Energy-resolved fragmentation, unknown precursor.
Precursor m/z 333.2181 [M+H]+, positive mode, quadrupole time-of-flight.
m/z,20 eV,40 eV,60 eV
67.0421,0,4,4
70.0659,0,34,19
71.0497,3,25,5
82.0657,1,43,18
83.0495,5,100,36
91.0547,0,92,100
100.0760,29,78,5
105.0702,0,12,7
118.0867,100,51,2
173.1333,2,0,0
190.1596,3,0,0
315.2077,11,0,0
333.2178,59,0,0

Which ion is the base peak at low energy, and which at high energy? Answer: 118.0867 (C5H12NO2+) and 91.0547 (C7H7+), respectively.
- What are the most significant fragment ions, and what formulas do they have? 315.2077 C19H27N2O2+, 118.0867 C5H12NO2+, 105.0702 C8H9+, 100.0760 C5H10NO+, 91.0547 C7H7+, 83.0495 C5H7O+, 82.0657 C5H8N+, 71.0497 C4H7O+
- Which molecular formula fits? C19H28N2O3
- Please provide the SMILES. O=C(NCC1(O)CCOC1)NCC1(Cc2ccccc2)CCCC1
